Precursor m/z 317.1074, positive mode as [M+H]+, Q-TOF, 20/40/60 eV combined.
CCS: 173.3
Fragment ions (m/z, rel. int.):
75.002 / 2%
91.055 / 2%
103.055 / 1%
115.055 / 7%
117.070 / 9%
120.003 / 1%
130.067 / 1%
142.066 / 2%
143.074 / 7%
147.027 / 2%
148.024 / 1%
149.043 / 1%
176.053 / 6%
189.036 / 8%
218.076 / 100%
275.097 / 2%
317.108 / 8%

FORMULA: C15H16N4O2S
SMILES: CC(=O)NCC(=O)Nc1nnc(C2(c3ccccc3)CC2)s1
